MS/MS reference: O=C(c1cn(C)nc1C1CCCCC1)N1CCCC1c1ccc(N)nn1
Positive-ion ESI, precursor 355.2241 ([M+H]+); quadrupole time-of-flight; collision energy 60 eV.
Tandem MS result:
95.0613 17 C5H7N2+
121.0766 13 C7H9N2+
123.0559 100 C6H7N2O+
132.0814 21 C9H10N+
145.0767 17 C9H9N2+
149.0717 12 C8H9N2O+
158.0847 13 C10H10N2+
173.1078 60 C11H13N2+
CCS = 192.5
